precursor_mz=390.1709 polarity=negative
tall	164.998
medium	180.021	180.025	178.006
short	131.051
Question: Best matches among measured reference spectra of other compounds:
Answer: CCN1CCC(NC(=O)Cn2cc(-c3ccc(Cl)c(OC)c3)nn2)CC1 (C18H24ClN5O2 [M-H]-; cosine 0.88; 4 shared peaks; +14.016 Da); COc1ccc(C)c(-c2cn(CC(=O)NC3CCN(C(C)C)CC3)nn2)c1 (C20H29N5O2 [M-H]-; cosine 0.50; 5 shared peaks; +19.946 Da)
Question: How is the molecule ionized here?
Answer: [M-H]-
Question: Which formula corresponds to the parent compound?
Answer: C19H26ClN5O2
Question: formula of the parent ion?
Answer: C19H25ClN5O2-
Question: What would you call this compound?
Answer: 2-[4-(2-chloro-5-methoxyphenyl)-1H-1,2,3-triazol-1-yl]-N-[1-(propan-2-yl)piperidin-4-yl]acetamide
Question: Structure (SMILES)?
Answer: COc1ccc(Cl)c(-c2cn(CC(=O)NC3CCN(C(C)C)CC3)nn2)c1
Question: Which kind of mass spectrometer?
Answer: Bruker timsTOF Pro 2
Question: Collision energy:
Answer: 60 eV
Question: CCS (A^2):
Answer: 203.4
